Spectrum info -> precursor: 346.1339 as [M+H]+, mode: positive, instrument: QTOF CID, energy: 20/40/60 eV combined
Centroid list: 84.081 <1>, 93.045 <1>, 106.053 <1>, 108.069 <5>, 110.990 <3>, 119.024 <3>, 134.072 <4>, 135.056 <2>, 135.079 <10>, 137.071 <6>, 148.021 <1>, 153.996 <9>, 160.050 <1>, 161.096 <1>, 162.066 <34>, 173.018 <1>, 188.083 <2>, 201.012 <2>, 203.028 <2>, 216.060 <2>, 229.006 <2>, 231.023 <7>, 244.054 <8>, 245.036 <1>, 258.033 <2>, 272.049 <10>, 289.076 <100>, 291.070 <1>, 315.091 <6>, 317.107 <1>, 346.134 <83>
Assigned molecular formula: C16H19N5O2S
Any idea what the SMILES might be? CN1CCN(c2ccc(NC(=O)c3cc(C(N)=O)cs3)cn2)CC1
